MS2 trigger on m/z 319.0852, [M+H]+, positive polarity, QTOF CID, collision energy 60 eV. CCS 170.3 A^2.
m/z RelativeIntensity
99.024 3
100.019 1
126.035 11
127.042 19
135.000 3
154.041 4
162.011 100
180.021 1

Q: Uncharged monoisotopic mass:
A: 318.0771
Q: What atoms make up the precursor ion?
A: C16H16ClN2O3+
Q: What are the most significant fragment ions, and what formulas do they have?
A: 162.011 C9H5ClN+; 127.042 C9H5N+; 126.035 C9H4N+
Q: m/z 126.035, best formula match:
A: C9H4N+
Q: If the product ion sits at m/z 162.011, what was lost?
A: C7H11NO3
Q: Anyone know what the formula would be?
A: C16H15ClN2O3
Q: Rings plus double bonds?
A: 10
Q: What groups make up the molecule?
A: carboxylic acid; amide; benzene ring; pyridine; piperidine; aryl chloride
Q: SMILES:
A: C1CCN(C(=O)c2ccc3ccc(Cl)cc3n2)CC1C(=O)O
